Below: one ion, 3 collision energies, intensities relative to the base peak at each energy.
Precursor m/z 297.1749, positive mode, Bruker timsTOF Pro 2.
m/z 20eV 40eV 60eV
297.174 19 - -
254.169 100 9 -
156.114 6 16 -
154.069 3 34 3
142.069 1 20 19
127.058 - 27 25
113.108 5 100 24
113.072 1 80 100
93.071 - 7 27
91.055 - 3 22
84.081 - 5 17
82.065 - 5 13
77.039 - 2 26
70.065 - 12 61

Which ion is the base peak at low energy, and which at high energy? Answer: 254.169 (C13H24N3S+) and 113.072 (C5H9N2O+), respectively.
Which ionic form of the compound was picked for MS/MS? [M+H]+. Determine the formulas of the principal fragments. 254.169 C13H24N3S+; 156.114 C7H14N3O+; 154.069 C8H12NS+; 142.069 C7H12NS+; 113.108 C6H13N2+; 113.072 C5H9N2O+; 84.081 C5H10N+; 82.065 C5H8N+. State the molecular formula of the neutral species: C14H24N4OS. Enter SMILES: CC(C)(C)c1cnc(CN2CCCN(C(N)=O)CC2)s1. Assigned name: 4-[(5-tert-butyl-1,3-thiazol-2-yl)methyl]-1,4-diazepane-1-carboxamide.
